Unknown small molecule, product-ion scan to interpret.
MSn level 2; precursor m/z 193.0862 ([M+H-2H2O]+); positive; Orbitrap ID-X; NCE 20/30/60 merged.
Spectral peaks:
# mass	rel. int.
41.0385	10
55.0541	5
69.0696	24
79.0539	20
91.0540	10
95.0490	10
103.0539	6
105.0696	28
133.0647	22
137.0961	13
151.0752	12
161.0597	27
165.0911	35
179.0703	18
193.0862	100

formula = C11H16O5
smiles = COc1cc(=O)oc(C(C)C(C)O)c1CO
name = (7S,8R)-(-)-Chlamydospordiol
reported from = Gibberella tricincta
